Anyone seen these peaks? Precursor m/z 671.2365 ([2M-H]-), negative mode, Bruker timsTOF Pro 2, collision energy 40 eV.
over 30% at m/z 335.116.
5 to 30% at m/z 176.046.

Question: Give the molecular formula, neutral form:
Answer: C18H16N4O3
Question: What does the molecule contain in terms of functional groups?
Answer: amide, lactam, benzene ring, imidazole
Question: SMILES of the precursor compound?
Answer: O=C(NC1CC(=O)N(c2ccccc2)C1)c1ccc2[nH]c(=O)[nH]c2c1
